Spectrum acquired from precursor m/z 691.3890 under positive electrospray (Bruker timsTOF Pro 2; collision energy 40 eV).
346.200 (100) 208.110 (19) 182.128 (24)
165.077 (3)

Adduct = [2M+H]+
Formula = C16H23N7O2
Precursor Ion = C32H47N14O4+
Groups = urea; pyrrolidine; pyrimidine
Smiles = c1(N(C)C)ncc(NC(=O)N2CCCC2c2noc(C(C)C)n2)cn1
